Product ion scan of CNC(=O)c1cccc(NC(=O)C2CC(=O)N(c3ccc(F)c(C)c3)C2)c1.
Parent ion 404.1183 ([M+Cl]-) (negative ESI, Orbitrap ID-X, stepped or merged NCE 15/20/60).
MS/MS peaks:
major: 203.082 [C11H11N2O2-]; 231.077 [C12H11N2O3-]; 368.141 [C20H19FN3O3-]
moderate: 146.060 [C9H8NO-]; 149.071 [C8H9N2O-]; 158.035; 336.127; 404.117
